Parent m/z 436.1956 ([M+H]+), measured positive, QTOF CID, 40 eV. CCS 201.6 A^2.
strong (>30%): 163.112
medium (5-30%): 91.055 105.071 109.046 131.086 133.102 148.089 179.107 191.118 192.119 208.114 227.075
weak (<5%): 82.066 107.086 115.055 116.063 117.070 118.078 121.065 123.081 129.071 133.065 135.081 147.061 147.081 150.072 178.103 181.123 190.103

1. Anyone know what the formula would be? C23H30FNO4S
2. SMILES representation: COc1cc(C)c(S(=O)(=O)N2CCC(CO)(Cc3ccc(F)cc3)C2)cc1C(C)C
